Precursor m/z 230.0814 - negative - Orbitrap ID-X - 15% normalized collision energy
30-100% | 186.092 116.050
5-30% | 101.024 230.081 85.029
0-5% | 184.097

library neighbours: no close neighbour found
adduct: [M-H]-
neutral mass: 231.0895
candidate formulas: C8H14ClN5O (0.0 ppm), C8H13F4NO2 (+1.9 ppm), C11H15F2NS (-2.8 ppm), C13H13NO3 (-3.8 ppm); 7 CHNOPSFCl formulas within 5 ppm
formula: C13H13NO3
precursor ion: C13H12NO3-
smiles: O=C(O)C1(C(=O)N2Cc3ccccc3C2)CC1
